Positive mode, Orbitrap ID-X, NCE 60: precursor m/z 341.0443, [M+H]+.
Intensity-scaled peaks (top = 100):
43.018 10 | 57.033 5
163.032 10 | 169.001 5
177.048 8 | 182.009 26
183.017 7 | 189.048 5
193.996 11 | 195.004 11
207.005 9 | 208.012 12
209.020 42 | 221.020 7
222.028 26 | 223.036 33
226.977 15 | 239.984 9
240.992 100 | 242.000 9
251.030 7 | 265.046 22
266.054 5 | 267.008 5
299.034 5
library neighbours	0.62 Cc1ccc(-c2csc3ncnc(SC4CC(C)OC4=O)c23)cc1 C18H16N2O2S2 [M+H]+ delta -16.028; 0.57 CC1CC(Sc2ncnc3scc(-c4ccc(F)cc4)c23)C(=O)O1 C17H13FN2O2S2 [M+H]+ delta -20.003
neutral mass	340.0374
formula	C14H16N2O2S3
smiles	CC(=O)CSc1nc(SCC(C)=O)c2c(C)c(C)sc2n1
